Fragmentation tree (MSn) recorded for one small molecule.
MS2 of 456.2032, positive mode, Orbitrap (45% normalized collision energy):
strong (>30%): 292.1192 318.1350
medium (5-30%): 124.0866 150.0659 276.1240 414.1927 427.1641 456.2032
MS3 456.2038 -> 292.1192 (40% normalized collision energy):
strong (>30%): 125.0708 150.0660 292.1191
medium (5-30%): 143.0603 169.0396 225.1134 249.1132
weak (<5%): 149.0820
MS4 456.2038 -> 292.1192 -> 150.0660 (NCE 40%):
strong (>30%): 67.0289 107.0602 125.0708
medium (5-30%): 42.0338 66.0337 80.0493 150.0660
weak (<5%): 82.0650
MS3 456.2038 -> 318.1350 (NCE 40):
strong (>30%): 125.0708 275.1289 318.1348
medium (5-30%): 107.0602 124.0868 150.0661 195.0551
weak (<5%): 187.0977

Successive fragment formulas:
C26H26N5O3+ -(C10H12O2)-> C16H14N5O+
C26H26N5O3+ -(C8H10O2)-> C18H16N5O+
Anyone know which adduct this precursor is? [M+H]+
Give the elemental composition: C26H25N5O3
Putative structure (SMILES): c1(C2CC(=O)Nc3c2c(-c2ccccc2)nn3-c2nc(C)cc(C)n2)ccc(O)c(OCC)c1
